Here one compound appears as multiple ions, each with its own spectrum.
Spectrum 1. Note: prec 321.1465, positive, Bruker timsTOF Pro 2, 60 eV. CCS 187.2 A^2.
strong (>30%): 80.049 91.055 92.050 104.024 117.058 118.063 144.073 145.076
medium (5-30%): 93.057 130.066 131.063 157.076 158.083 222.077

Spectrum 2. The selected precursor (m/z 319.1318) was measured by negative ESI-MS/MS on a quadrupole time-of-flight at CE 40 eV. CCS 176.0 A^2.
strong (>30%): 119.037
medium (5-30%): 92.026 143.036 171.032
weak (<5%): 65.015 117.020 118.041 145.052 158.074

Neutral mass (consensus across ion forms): 320.1392 from 321.1465 as [M+H]+, 320.1391 from 319.1318 as [M-H]-
Which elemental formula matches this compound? C17H16N6O. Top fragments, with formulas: from the [M-H]- precursor, 171.032 C8H3N4O-, 143.036 C7H3N4-, 119.037 C5H3N4-, 92.026 C4H2N3-. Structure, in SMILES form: n1cc(C#N)ncc1NC1CC(=O)N(C2CC2)C1c1cccnc1.
